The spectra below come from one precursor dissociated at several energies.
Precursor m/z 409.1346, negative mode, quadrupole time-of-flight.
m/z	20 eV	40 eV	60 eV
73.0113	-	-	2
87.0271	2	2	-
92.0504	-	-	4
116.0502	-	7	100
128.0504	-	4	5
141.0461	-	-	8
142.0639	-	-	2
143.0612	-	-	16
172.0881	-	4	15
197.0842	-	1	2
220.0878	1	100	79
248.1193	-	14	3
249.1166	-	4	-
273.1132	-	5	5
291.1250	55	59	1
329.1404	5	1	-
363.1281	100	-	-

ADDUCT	[M+HCOO]-
FRAGMENTS	363.1281 C20H19N4OS-, 291.1250 C17H15N4O-, 220.0878 C14H10N3-, 172.0881 C10H10N3-, 143.0612 C9H7N2-
FORMULA	C20H20N4OS
SMILES	C=CCSCC(=O)NCc1cn(-c2ccccc2)nc1-c1ccncc1
NAME	N-{[1-phenyl-3-(pyridin-4-yl)-1H-pyrazol-4-yl]methyl}-2-(prop-2-en-1-ylsulfanyl)acetamide
